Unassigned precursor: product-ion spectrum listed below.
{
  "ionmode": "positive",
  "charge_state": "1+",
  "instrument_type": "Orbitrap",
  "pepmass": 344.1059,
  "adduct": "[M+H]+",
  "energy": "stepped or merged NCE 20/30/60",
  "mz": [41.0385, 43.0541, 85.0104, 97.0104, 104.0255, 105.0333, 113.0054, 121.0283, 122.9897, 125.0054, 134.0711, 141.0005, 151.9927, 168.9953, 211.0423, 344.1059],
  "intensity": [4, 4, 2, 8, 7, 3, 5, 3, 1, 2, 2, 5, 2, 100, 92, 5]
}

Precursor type [M+H]+; M(neutral) = 344.1059 - 1.0073 = 343.0986 Da.
Formula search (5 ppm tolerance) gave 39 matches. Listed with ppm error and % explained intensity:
C12H18ClN7OS +1.2 ppm, 100%
C17H17N3O3S -1.3 ppm, 100%
C10H17N9OS2 -3.3 ppm, 97%
C14H18FN3O4S -4.6 ppm, 100%
Coverage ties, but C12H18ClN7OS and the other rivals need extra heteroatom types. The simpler C17H17N3O3S is right (-1.3 ppm; RDBE 11).
Breaking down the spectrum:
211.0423 C10H11O3S+, loss of C7H7N3
168.9953 C7H5O3S+, loss of C10H13N3
141.0005 C6H5O2S+, loss of C11H13N3O
113.0054 C5H5OS+, loss of C12H13N3O2
104.0255 C7H4O+, loss of C10H14N3O2S
97.0104 C5H5S+, loss of C12H13N3O3
41.0385 C3H5+, loss of C14H13N3O3S
Product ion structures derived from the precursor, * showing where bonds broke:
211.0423 *C(=O)c1ccccc1S(=O)(=O)CCC
168.9953 *C(=O)c1ccccc1S(*)(=O)=O
141.0005 *c1ccccc1S(*)(=O)=O
104.0255 *C(=O)c1ccccc1*
Formula C17H17N3O3S - structure CCCS(=O)(=O)c1ccccc1C(=O)Nc1nc2ccccc2[nH]1.
